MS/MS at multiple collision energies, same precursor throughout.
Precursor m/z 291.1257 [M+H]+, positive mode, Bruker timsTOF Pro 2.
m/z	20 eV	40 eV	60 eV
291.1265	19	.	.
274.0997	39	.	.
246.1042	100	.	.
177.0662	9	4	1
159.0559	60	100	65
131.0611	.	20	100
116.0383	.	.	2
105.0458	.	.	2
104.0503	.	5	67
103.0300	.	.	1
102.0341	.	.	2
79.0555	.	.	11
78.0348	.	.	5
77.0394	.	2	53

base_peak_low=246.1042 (C13H13FN3O+); base_peak_high=131.0611 (C5H8FN2O+)
Major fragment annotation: 274.0997 C14H13FN3O2+; 246.1042 C13H13FN3O+; 159.0559 C6H8FN2O2+; 131.0611 C5H8FN2O+; 104.0503 C4H7FNO+. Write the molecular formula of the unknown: C14H15FN4O2. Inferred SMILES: Cc1ccn2cc(C(=O)N3CC(F)CC3C(N)=O)nc2c1.
